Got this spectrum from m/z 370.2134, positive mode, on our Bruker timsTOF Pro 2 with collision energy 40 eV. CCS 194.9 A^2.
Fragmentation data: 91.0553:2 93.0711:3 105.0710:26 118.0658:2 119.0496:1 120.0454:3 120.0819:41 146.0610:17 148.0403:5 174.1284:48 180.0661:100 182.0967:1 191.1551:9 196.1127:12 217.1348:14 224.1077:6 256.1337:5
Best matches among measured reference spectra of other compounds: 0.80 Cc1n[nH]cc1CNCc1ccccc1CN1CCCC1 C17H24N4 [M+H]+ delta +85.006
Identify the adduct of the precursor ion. [M+H]+
What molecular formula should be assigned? C21H27N3O3
Annotate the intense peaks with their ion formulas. 180.0661 C9H10NO3+; 174.1284 C12H16N+; 146.0610 C9H8NO+; 120.0819 C8H10N+; 105.0710 C8H9+
What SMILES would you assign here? COC(=O)c1c(C)[nH]c(C(=O)NCc2ccccc2CN2CCCC2)c1C
Compound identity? methyl 2,4-dimethyl-5-[({2-[(pyrrolidin-1-yl)methyl]phenyl}methyl)carbamoyl]-1H-pyrrole-3-carboxylate
